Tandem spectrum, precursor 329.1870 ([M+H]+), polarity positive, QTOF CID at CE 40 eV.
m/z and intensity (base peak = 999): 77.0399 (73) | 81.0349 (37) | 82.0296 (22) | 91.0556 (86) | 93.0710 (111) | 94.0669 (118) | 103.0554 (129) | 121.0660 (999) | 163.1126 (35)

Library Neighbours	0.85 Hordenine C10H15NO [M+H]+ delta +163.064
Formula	C19H24N2O3
Precursor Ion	C19H25N2O3+
Diagnostic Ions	91.0556 = benzyl/tropylium; 77.0399 = phenyl
Smiles	Cc1cc(C2(C(=O)NCCc3ccc(OC(C)C)cc3)CC2)on1
